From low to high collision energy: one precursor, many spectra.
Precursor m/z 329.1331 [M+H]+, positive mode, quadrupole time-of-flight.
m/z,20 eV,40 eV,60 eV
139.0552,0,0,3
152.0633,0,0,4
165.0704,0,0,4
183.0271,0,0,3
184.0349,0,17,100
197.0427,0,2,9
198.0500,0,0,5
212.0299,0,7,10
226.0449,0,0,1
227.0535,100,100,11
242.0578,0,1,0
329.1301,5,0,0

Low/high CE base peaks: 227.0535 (C14H11OS+) / 184.0349 (C12H8S+).
{"formula": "C18H20N2O2S", "smiles": "CC(=O)NCCNC(=O)c1ccc(C)cc1Sc1ccccc1"}
